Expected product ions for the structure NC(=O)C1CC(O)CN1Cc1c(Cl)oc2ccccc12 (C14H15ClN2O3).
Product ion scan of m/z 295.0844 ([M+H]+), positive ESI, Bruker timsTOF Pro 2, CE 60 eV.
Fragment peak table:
101.039 (I=100)
102.047 (I=92)
137.016 (I=91)
165.011 (I=52)
75.023 (I=19)
129.045 (I=9)
74.016 (I=5)
91.055 (I=3)
Ion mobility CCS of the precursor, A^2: 161.9
